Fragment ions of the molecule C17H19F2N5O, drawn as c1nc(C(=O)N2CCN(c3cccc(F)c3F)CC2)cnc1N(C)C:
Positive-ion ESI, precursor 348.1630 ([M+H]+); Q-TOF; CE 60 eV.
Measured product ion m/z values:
w, below 5%: 150.067. m, 5-30%: 122.072. s, above 30% of base peak: 95.061 80.037.
